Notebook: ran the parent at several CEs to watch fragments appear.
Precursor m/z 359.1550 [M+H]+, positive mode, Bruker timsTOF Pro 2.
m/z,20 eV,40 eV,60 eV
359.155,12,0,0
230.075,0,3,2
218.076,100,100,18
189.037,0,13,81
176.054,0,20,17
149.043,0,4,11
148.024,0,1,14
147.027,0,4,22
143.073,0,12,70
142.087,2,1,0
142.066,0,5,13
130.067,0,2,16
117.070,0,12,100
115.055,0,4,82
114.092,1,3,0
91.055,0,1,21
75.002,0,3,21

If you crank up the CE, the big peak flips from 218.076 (C11H12N3S+) to 117.070 (C9H9+).
fragments	218.076 C11H12N3S+; 117.070 C9H9+; 115.055 C9H7+; 91.055 C7H7+
formula	C18H22N4O2S
smiles	CC(C)(C)C(=O)NCC(=O)Nc1nnc(C2(c3ccccc3)CC2)s1
name	2,2-dimethyl-N-({[5-(1-phenylcyclopropyl)-1,3,4-thiadiazol-2-yl]carbamoyl}methyl)propanamide
